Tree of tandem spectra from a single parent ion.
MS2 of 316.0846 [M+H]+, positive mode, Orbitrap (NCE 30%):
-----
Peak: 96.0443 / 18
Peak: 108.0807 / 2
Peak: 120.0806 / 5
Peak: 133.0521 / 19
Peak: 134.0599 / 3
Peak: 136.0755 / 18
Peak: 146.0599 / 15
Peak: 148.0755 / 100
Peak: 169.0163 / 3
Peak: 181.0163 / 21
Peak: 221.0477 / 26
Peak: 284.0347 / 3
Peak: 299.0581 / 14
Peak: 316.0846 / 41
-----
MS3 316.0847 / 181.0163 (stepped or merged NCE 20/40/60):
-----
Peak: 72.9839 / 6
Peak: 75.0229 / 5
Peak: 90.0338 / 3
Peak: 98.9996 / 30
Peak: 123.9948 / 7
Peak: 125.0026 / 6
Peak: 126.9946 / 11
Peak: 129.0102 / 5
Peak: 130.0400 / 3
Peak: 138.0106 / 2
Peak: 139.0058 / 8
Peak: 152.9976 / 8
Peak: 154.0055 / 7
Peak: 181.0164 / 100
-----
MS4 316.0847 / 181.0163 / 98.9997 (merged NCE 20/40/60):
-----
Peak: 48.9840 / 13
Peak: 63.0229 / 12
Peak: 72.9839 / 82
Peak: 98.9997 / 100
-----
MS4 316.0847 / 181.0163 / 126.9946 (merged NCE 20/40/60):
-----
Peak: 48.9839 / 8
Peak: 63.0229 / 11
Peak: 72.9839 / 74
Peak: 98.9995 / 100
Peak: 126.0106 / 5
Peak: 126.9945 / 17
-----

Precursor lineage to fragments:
C16H15ClN3O2+, minus C8H9NO gives C8H6ClN2O+, minus C2H2N2 gives C6H4ClO+
FORMULA: C16H14ClN3O2
SMILES: c1cc(Cl)cc2nc(N3CC(COc4cccnc4)C3)oc12
